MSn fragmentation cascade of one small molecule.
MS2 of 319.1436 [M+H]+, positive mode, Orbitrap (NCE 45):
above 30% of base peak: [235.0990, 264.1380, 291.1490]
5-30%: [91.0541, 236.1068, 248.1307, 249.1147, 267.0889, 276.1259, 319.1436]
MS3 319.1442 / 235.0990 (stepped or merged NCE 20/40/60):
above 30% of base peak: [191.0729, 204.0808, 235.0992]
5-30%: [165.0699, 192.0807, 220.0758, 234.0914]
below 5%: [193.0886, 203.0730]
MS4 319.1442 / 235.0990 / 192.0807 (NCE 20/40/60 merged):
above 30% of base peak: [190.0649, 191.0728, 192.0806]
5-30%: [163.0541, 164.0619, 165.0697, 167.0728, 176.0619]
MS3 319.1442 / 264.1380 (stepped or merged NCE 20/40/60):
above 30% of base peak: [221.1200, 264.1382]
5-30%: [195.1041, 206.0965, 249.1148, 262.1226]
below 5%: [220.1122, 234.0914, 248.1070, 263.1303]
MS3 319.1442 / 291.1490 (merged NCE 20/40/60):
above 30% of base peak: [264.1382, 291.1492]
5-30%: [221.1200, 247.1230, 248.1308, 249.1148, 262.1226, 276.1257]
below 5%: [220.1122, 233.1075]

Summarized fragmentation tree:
C20H19N2O2+, minus C4H6NO gives C16H13NO+, minus C2H3O gives C14H10N+
C20H19N2O2+, minus C2HNO gives C18H18NO+
C20H19N2O2+, minus CO gives C19H19N2O+
1. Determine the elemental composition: C20H18N2O2
2. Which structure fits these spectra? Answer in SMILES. c1ccc2c(C(=O)NC3CC3)cc(-c3cccc(OC)c3)nc2c1
3. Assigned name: N-cyclopropyl-2-(3-methoxyphenyl)quinoline-4-carboxamide
